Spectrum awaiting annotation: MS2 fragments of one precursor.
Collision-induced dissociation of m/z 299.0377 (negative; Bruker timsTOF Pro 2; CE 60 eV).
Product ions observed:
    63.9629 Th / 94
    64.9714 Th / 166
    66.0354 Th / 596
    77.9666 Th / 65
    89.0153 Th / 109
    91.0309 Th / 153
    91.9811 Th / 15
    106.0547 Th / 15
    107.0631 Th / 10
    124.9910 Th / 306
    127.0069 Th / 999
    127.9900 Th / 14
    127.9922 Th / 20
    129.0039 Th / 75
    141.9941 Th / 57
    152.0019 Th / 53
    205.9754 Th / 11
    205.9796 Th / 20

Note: [M-H]- assumed; M = 299.0377 + 1.0073 = 300.0450 Da.
Taking C11H13ClN4O2S from the 64 candidates at 10 ppm (+0.7 ppm error, RDBE 7).
Observed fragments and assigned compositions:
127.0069 C5H4ClN2-, loss of C6H8N2O2S
124.9910 C5H2ClN2-, loss of C6H10N2O2S
91.0309 C5H3N2-, loss of C6H9ClN2O2S
66.0354 C4H4N-, loss of C7H8ClN3O2S
64.9714 HO2S-, loss of C11H11ClN4
The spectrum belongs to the C11H13ClN4O2S compound Nc1ncc(Cl)cc1S(=O)(=O)NCCn1cccc1.
